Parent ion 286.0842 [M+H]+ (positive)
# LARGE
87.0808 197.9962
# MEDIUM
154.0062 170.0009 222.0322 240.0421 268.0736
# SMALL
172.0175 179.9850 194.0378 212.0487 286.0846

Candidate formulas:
C13H16ClNO4 (+0.5 ppm), C9H14F3N3O2S (+3.7 ppm), C7H17ClN5O3P (+4.1 ppm), C9H17F2N3OS2 (-4.2 ppm), C9H12ClN7O2 (+9.9 ppm); 34 CHNOPSFCl formulas within 10 ppm
Identify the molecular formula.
C13H16ClNO4
State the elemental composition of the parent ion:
C13H17ClNO4+
Which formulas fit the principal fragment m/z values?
268.0736 C13H15ClNO3+; 240.0421 C11H11ClNO3+; 222.0322 C11H9ClNO2+; 197.9962 C8H5ClNO3+; 170.0009 C7H5ClNO2+; 154.0062 C7H5ClNO+; 87.0808 C5H11O+
Compound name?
2-chloro-5-(2-ethoxybutanamido)benzoic acid
Top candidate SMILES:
CCOC(CC)C(=O)Nc1ccc(Cl)c(C(=O)O)c1
Instrument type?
Bruker timsTOF Pro 2
Which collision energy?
20 eV
CCS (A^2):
167.7
